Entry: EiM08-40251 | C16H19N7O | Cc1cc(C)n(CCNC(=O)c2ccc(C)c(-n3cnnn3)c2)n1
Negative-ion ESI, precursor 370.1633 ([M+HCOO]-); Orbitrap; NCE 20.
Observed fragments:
  Masse 44.9977, Int. 12
  Masse 95.0610, Int. 5 (C5H7N2-)
  Masse 200.0822, Int. 5
  Masse 296.1511, Int. 9
  Masse 324.1571, Int. 100 (C16H18N7O-)
